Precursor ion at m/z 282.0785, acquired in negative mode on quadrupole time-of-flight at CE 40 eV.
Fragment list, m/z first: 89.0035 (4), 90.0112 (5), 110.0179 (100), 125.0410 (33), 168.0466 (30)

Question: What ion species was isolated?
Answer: [M-H]-
Question: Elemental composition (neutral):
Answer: C13H14FNO5
Question: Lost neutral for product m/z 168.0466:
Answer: C5H6O3
Question: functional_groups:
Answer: carboxylic acid, amide, methoxy, benzene ring, aryl fluoride
Question: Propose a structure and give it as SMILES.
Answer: COc1cc(C(=O)NC2CCOC2C(=O)O)ccc1F
Question: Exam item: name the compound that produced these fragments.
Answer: rac-(2R,3S)-3-(4-fluoro-3-methoxybenzamido)oxolane-2-carboxylic acid
